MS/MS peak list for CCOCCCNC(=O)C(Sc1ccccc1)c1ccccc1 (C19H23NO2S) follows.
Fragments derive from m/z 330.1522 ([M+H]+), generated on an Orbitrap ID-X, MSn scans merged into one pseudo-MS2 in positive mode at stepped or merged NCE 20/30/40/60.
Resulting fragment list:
LARGE (over 30%):
65.0385, 91.0540 [C7H7+], 121.0645 [C8H9O+], 165.0698, 182.0964
MEDIUM (5 to 30%):
151.0210 [C8H7OS+], 179.0854
